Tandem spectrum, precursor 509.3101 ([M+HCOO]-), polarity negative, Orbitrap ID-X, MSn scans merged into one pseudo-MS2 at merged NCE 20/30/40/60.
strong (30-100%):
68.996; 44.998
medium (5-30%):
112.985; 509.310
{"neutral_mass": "464.3138", "formula": "C27H44O6"}
